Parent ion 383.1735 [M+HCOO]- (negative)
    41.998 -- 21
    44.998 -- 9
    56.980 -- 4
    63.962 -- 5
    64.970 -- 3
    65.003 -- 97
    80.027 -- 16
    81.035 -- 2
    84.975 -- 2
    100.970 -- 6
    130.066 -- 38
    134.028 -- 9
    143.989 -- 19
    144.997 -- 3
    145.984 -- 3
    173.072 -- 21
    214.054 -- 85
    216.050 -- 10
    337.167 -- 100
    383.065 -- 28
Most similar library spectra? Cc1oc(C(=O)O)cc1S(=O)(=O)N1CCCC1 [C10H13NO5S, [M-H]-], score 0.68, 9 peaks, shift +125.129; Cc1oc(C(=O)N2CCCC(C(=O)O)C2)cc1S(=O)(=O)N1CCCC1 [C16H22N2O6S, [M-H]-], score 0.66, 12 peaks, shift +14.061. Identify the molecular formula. C19H22N4O2. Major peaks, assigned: 337.167 C19H21N4O2-, 173.072 C10H9N2O-, 130.066 C9H8N-, 65.003 C4HO-, 41.998 CNO-. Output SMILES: C(=O)(NC1CCCc2c1cnn2CCO)c1cc2cc(C)ccc2[nH]1. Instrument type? Orbitrap ID-X, MSn scans merged into one pseudo-MS2. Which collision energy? stepped or merged NCE 20/30/40/60.
